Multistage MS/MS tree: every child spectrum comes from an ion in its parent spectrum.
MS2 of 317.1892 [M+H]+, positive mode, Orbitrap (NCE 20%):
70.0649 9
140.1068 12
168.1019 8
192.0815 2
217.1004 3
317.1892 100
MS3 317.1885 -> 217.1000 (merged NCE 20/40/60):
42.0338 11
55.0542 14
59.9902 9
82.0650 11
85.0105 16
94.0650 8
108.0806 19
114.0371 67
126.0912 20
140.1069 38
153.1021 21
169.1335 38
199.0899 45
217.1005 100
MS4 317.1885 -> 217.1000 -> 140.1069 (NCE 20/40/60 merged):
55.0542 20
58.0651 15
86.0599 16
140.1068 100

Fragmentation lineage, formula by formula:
C15H29N2O3S+ -(C6H12O)-> C9H17N2O2S+ -(CH3NOS)-> C8H14NO+
Elemental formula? C15H28N2O3S
Structural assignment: O=S(=O)(C1CCCCC1)N1CCC(N2CCOCC2)CC1
Substance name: 4-[1-(cyclohexanesulfonyl)piperidin-4-yl]morpholine
